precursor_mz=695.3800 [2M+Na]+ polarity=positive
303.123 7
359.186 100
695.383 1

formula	C20H24N4O
fragments	303.123 C16H16N4NaO+
groups	amide; benzene ring; pyridine; pyrazole
smiles	c1ccc2ccc(NC(=O)c3cc(C(C)C)n(C(C)(C)C)n3)nc2c1
instrument	Bruker timsTOF Pro 2
collision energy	20/40/60 eV combined
ccs	282.3
